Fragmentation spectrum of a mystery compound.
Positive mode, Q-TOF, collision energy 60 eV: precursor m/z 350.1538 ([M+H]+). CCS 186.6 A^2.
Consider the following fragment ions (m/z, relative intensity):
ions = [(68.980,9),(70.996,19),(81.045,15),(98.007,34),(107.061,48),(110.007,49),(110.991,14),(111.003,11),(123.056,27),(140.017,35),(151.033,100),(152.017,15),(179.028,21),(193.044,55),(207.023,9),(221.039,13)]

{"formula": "C17H23N3O3S", "smiles": "Cc1noc(C)c1-c1nc(C)c(C(=O)N2CCC(COCC)C2)s1"}
